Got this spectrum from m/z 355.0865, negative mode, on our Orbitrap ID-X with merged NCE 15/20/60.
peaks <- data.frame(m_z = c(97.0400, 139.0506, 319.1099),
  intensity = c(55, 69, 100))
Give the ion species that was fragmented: [M+Cl]-. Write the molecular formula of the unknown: C16H17FN2O4. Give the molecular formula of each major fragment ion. 319.1099 C16H16FN2O4-; 97.0400 C4H5N2O-. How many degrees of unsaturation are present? 9. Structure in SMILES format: COC(=O)C1C(c2cccc(F)c2)c2c([nH][nH]c2=O)CC1(C)O. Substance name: methyl 4-(3-fluorophenyl)-3,6-dihydroxy-6-methyl-4,5,6,7-tetrahydro-1H-indazole-5-carboxylate.
